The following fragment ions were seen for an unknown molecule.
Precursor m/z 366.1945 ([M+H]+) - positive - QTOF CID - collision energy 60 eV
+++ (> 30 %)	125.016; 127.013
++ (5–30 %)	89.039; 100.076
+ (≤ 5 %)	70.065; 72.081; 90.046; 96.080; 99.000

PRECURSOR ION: C19H29ClN3O2+
DIAGNOSTIC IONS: 125.016 = chlorobenzyl, 100.076 = methylene-morpholinium
FORMULA: C19H28ClN3O2
GROUPS: amide; tertiary amine; benzene ring; piperidine; morpholine; aryl chloride
NAME: N-({1-[(2-chlorophenyl)methyl]piperidin-4-yl}methyl)-4-methylmorpholine-2-carboxamide
SMILES: CN1CCOC(C(=O)NCC2CCN(Cc3ccccc3Cl)CC2)C1
